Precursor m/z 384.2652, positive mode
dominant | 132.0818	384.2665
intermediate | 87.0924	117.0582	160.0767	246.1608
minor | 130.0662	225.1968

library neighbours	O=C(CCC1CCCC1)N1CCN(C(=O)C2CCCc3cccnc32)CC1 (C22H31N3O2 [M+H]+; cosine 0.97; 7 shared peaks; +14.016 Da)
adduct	[M+H]+
candidate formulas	C23H33N3O2 (+1.7 ppm), C13H34FN9OS (-3.1 ppm), C20H37ClF3N (+3.3 ppm), C20H34F5N (-8.4 ppm); 32 CHNOPSFCl formulas within 10 ppm
formula	C23H33N3O2
fragments	160.0767 C10H10NO+, 132.0818 C9H10N+, 117.0582 C8H7N+
rdbe	9
smiles	O=C(CCC1CCCCC1)N1CCN(C(=O)C2CCCc3cccnc32)CC1
instrument	Bruker timsTOF Pro 2
collision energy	stepped 20/40/60 eV
ccs	193.7
